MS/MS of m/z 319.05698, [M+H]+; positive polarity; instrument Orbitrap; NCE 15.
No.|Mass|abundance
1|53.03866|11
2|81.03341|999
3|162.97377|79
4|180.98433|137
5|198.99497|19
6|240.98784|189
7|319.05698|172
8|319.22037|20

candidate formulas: C15H14N2O2S2 (+0.1 ppm), C14H14Cl2F2N2 (-1.6 ppm), C12H18ClF3S2 (+2.0 ppm), C8H12F2N2O9 (-4.3 ppm), C10H15ClF3N2O2P (-4.6 ppm); 44 CHNOPSFCl formulas within 5 ppm
formula: C15H14N2O2S2
fragments: 240.98784 C12H5N2S2+; 81.03341 C5H5O+
smiles: c12c3c(sc1nc(SC)n(Cc1ccco1)c2=O)CCC3
